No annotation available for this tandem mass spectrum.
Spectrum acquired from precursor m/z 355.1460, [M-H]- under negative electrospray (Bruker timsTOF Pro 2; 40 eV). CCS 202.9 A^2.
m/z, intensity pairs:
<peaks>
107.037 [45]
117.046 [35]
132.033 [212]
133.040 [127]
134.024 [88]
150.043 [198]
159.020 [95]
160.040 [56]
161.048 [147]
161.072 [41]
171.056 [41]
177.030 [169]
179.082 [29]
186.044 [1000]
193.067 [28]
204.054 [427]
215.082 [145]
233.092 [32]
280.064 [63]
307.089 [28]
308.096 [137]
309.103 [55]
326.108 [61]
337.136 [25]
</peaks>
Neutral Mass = 356.1536
Precursor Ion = C20H20FN2O3-
Fragments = 204.054 C10H8N2O3-, 186.044 C10H6N2O2-, 132.033 C7H4N2O-
Formula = C20H21FN2O3
Rdbe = 11
Groups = amide; benzene ring; aryl fluoride
Smiles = CCOc1ccc(NC(=O)C2CCC2c2ccc(F)cc2)c(C(N)=O)c1
